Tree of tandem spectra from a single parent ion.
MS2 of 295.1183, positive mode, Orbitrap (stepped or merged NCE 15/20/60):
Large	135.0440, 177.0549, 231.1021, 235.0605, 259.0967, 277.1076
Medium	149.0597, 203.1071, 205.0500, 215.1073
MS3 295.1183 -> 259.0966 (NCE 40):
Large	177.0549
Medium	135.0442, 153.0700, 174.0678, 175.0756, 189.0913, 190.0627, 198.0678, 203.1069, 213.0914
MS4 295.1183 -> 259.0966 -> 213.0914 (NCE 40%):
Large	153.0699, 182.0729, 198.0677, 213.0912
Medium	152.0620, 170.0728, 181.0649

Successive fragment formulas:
C15H19O6+ -(H4O2)-> C15H15O4+ -(CH2O2)-> C14H13O2+
{"adduct": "[M+H]+", "formula": "C15H18O6", "smiles": "COc1cc(O)c2c(=O)oc(CC(O)CC(C)O)cc2c1", "name": "3-(2,4-dihydroxypentyl)-8-hydroxy-6-methoxyisochromen-1-one"}
